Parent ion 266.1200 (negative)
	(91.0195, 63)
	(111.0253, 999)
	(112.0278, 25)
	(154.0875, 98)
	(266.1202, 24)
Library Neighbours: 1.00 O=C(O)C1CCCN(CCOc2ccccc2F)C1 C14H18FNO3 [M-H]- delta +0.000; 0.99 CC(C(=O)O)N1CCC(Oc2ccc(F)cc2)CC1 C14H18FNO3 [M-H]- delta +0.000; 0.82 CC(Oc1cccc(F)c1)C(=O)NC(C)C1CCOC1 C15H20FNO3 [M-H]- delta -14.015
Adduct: [M-H]-
Neutral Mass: 267.1271
Formula: C14H18FNO3
Fragments: 154.0875 C8H12NO2-, 111.0253 C6H4FO-, 91.0195 C6H3O-
Smiles: O=C(O)C1CCCN1CCCOc1ccc(F)cc1
Instrument: Bruker timsTOF Pro 2
Collision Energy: stepped 20/40/60 eV
Ccs: 163.2
